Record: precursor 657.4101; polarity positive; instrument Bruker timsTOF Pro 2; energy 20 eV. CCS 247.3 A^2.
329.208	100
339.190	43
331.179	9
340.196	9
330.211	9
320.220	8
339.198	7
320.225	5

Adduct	[2M+H]+
Formula	C17H24N6O
Fragments	329.208 C17H25N6O+
